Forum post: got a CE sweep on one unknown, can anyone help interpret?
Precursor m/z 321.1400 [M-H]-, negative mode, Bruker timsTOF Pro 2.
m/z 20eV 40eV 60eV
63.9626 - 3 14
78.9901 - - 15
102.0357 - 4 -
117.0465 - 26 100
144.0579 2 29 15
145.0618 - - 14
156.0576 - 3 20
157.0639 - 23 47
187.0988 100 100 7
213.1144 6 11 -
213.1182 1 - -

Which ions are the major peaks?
213.1144 C12H13N4-; 187.0988 C10H11N4-; 156.0576 C9H6N3-; 144.0579 C8H6N3-; 63.9626 O2S-
Anyone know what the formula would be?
C15H22N4O2S
Deduced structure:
CCS(=O)(=O)CC(C)N(C)Cc1nc(N)c2ccccc2n1
